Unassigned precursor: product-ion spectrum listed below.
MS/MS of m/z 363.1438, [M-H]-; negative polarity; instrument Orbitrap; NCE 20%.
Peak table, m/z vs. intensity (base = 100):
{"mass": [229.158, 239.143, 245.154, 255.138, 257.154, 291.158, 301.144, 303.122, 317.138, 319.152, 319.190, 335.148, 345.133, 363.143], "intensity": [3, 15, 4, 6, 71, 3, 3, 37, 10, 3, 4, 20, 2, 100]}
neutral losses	CO (carbon monoxide) to 335.148
formula	C19H24O7
smiles	C=C1CC23CC1CCC2C12OC(=O)C(C)(C(O)C(O)C1O)C2C3C(=O)O
name	Gibberellin A79
